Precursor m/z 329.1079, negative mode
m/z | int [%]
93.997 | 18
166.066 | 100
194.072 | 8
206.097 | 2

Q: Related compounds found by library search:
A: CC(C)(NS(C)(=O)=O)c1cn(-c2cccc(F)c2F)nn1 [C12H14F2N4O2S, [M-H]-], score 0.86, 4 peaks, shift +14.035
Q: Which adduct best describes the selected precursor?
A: [M-H]-
Q: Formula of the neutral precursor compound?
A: C16H18N4O2S
Q: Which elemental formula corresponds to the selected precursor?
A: C16H17N4O2S-
Q: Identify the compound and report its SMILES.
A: CC(C)(NS(C)(=O)=O)c1cn(-c2cccc3ccccc23)nn1
Q: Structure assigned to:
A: N-{2-[1-(naphthalen-1-yl)-1H-1,2,3-triazol-4-yl]propan-2-yl}methanesulfonamide
Q: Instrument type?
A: Bruker timsTOF Pro 2
Q: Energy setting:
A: 20 eV
Q: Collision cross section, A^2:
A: 180.5
